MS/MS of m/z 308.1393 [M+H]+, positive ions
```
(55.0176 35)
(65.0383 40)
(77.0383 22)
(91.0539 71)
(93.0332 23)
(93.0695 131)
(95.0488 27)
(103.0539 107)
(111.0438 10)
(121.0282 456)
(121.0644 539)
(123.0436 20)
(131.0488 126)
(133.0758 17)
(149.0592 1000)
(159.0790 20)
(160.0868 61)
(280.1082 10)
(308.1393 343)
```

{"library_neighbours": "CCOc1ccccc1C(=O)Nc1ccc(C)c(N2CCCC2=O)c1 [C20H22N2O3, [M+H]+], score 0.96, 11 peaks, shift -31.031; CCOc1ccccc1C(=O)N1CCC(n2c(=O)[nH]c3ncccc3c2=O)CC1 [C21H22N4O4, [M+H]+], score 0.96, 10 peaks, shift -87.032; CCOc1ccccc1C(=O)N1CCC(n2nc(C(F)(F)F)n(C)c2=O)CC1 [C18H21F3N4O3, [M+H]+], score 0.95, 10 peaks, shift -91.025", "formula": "C18H17N3O2", "smiles": "CCOc1ccccc1C(=O)Nc1ccc(-c2ccn[nH]2)cc1", "instrument": "Orbitrap ID-X", "collision_energy": "merged NCE 20/30/60"}
